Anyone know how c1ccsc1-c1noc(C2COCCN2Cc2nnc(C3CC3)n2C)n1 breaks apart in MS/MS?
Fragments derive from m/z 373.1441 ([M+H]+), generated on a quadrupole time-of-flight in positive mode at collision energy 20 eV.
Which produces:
mz,intensity,formula
98.0605,5,C5H8NO+
136.0875,28,C7H10N3+
137.0174,2,C6H5N2S+
221.1403,92,C11H17N4O+
222.0701,2,C10H12N3OS+
247.1194,3,
250.0650,7,C11H12N3O2S+
373.1445,100,C17H21N6O2S+
Ion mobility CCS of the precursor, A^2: 180.3
